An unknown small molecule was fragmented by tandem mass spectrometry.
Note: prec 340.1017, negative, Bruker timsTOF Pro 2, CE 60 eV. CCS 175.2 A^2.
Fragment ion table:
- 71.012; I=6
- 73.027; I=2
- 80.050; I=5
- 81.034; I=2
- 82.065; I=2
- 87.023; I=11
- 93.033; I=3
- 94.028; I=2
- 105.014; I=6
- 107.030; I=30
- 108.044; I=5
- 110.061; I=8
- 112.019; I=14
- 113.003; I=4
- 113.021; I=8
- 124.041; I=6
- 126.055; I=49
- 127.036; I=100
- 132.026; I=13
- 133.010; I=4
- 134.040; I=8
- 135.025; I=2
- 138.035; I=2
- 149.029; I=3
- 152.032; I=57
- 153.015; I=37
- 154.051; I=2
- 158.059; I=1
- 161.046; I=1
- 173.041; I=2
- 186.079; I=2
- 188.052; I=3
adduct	[M-H]-
formula	C16H17F2NO5
groups	carboxylic acid, ester, amide, methoxy, benzene ring, aryl fluoride
smiles	COC(=O)C(NC(=O)Cc1cccc(F)c1F)C1CC(C(=O)O)C1
